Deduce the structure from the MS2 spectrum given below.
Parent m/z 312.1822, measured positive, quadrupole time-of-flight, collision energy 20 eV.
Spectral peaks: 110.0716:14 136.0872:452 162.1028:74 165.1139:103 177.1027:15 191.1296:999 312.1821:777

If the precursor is [M+H]+, then M = 312.1822 - 1.0073 = 311.1749 Da.
Note: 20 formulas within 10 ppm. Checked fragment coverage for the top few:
C17H21N5O +1.0 ppm, 100%
C14H22FN5O2 -2.7 ppm, 100%
C15H26N3O2P -4.3 ppm, 100%
Candidate C17H21N5O preferred (+1.0 ppm, RDBE 10); candidates such as C14H22FN5O2 achieve the same coverage only with more heteroatom kinds.
Key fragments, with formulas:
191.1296 C10H15N4+, loss of C7H7NO
165.1139 C8H13N4+, loss of C9H9NO
162.1028 C9H12N3+, loss of C8H10N2O
136.0872 C7H10N3+, loss of C10H12N2O
Possible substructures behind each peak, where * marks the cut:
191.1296 *CN1CCN(c2nccc(C)n2)CC1
165.1139 *c1ccnc(N2CCN(*)CC2)n1
162.1028 *CCN(CC*)c1nccc(C)n1
Compound: 2-[4-(4-methylpyrimidin-2-yl)piperazin-1-yl]-N-phenylacetamide. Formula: C17H21N5O. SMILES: C1CN(c2nccc(C)n2)CCN1CC(=O)Nc1ccccc1.
